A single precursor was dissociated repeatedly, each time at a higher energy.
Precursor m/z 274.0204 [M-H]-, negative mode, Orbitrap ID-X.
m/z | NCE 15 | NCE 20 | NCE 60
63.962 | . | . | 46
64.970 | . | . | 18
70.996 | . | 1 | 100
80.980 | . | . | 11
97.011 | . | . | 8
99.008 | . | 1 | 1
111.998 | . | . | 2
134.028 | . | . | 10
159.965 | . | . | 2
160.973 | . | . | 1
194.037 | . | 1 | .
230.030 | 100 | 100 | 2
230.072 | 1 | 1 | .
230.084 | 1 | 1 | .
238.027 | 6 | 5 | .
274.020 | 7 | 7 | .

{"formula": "C10H13NO4S2", "smiles": "Cc1cc(S(=O)(=O)N2CCCC2)sc1C(=O)O"}
